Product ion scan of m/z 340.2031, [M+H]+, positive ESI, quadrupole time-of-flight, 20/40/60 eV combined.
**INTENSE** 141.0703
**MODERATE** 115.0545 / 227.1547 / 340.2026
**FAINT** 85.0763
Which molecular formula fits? C20H25N3O2
Precursor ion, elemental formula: C20H26N3O2+
Anyone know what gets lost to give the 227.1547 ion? C5H7NO2
Which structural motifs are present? amide, tertiary amine, benzene ring, piperazine
SMILES: CC(=O)NC(C)C(=O)N1CCN(Cc2cccc3ccccc23)CC1
